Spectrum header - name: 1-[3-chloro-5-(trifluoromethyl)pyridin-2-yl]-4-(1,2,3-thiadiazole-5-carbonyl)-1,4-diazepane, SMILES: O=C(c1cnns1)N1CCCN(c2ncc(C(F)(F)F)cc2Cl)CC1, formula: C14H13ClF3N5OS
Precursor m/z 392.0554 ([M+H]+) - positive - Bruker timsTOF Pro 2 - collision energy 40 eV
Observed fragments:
strong (>30%): 209.010 223.025 [C8H7ClF3N2+] 235.026 237.041 306.063
medium (5-30%): 84.975 140.017 142.032 168.049 206.993 [C7H3ClF3N2+] 221.009 [C8H5ClF3N2+] 249.041 [C10H9ClF3N2+] 263.056 [C11H11ClF3N2+] 264.053 278.031 278.067 [C11H12ClF3N3+]
